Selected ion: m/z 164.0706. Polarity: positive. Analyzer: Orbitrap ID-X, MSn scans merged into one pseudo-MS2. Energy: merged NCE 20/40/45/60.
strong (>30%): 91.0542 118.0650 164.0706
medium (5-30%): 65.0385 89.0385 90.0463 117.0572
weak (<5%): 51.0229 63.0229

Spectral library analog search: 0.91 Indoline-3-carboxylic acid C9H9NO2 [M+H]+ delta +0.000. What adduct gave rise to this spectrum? [M+H]+. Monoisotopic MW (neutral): 163.0633. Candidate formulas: C9H9NO2 (0.0 ppm). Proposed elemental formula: C9H9NO2. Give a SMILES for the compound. C1c2ccncc2CC1C(=O)O.
